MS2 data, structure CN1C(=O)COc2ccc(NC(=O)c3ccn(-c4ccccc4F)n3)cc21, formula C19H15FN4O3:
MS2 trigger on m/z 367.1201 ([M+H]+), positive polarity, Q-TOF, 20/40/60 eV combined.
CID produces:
**MAJOR [>30%]** 189.0466 [C10H6FN2O+]
**MODERATE [5-30%]** 134.0406	160.0436 [C9H5FN2+]	367.1205 [C19H16FN4O3+]
**MINOR [<5%]** 95.0293 [C6H4F+]	107.0294	141.0452 [C9H5N2+]
CCS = 191.5
